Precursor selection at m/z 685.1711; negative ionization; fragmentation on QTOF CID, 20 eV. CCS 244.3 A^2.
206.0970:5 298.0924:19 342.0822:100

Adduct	[2M-H]-
Neutral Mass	343.0890
Formula	C15H18FNO5S
Fragments	342.0822 C15H17FNO5S-
Smiles	c1(F)ccc(C(C)CC(=O)N2CCS(=O)(=O)CC2C(=O)O)cc1
